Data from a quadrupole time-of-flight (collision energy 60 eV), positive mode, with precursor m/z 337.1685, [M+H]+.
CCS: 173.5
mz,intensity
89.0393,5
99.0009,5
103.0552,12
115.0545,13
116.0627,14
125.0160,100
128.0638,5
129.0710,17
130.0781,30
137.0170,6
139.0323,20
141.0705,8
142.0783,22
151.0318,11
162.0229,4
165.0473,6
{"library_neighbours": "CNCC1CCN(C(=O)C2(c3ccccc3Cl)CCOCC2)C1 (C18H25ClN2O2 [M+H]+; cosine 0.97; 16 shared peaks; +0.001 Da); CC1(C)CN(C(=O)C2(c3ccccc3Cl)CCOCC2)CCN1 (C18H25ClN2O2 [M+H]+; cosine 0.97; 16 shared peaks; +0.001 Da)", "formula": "C18H25ClN2O2", "smiles": "CNC1CCN(C(=O)C2(c3ccccc3Cl)CCOCC2)CC1"}
